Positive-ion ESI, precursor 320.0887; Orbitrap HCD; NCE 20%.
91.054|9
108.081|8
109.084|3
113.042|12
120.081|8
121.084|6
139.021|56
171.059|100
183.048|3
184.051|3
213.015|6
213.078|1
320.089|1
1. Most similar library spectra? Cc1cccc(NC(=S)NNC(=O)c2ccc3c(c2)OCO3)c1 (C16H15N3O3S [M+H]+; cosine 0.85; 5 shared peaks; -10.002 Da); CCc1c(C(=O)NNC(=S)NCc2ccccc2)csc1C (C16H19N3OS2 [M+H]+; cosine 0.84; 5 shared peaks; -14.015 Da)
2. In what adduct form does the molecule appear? [M+H]+
3. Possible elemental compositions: C15H17N3OS2 (+0.4 ppm), C7H19ClFN7S2 (-0.5 ppm), C15H9N7O2 (-1.1 ppm); 31 CHNOPSFCl formulas within 5 ppm
4. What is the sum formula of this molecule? C15H17N3OS2
5. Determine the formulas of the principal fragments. 213.015 C8H9N2OS2+, 171.059 C7H11N2OS+, 139.021 C7H7OS+, 113.042 C6H9S+, 108.081 C7H10N+, 91.054 C7H7+
6. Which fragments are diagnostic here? 91.054 = benzyl/tropylium
7. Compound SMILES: N(NC(=O)c1csc(CC)c1)C(=S)NCc1ccccc1
